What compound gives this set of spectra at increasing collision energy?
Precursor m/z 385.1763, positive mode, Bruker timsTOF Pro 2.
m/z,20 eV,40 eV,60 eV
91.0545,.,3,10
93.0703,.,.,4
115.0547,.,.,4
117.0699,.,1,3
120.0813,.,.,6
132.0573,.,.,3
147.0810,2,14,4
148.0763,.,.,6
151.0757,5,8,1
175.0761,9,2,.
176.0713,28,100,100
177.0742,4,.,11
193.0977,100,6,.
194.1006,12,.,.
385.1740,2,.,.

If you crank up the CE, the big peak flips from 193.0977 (C10H13N2O2+) to 176.0713 (C10H10NO2+).
Q: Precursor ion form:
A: [M+H]+
Q: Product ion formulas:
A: 193.0977 C10H13N2O2+, 176.0713 C10H10NO2+, 147.0810 C10H11O+, 91.0545 C7H7+
Q: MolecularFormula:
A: C21H24N2O5
Q: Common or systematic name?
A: 3-(3-methoxyphenyl)-3-[(2-oxo-1,2,5,6,7,8-hexahydroquinolin-3-yl)formamido]butanoic acid
Q: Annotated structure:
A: COc1cccc(C(C)(CC(=O)O)NC(=O)c2cc3c([nH]c2=O)CCCC3)c1
